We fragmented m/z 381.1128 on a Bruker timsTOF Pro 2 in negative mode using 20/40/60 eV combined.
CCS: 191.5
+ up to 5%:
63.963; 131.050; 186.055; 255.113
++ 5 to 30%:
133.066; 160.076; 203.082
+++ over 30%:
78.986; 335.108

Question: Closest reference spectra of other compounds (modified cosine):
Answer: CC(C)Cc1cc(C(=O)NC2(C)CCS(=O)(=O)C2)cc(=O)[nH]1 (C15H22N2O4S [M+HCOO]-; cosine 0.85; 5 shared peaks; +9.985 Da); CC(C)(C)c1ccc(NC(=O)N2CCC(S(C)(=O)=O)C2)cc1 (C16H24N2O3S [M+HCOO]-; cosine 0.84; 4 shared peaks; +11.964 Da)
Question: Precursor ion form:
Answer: [M+HCOO]-
Question: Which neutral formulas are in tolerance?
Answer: C16H20N2O4S (+0.7 ppm), C17H21FN2S2 (+4.7 ppm), C15H25ClO4S (-4.8 ppm), C7H19F3N8S2 (+5.9 ppm); 75 CHNOPSFCl formulas within 10 ppm
Question: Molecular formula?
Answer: C16H20N2O4S
Question: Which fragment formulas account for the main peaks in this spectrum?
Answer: 335.108 C16H19N2O4S-, 203.082 C11H11N2O2-, 186.055 C11H8NO2-, 160.076 C10H10NO-, 133.066 C9H9O-, 78.986 CH3O2S-, 63.963 O2S-
Question: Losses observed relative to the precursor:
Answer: CH2O2 (formic acid from the adduct) to 335.108
Question: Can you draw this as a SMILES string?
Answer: N1(C(=O)NCc2oc3ccccc3c2C)CCC(S(C)(=O)=O)C1
